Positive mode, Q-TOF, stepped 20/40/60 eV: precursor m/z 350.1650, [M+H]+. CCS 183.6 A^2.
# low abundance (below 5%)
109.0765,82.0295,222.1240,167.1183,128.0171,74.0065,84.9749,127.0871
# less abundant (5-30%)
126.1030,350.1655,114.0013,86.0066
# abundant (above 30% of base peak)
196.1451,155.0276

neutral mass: 349.1572
precursor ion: C16H24N5O2S+
fragments: 196.1451 C10H18N3O+; 155.0276 C6H7N2OS+; 126.1030 C6H12N3+; 109.0765 C6H9N2+; 82.0295 C4H4NO+
formula: C16H23N5O2S
rdbe: 8
groups: amide; aniline nitrogen; piperidine
smiles: CNc1snc(C)c1C(=O)N1CCCC(c2noc(C(C)C)n2)C1
name: N,3-dimethyl-4-{3-[5-(propan-2-yl)-1,2,4-oxadiazol-3-yl]piperidine-1-carbonyl}-1,2-thiazol-5-amine
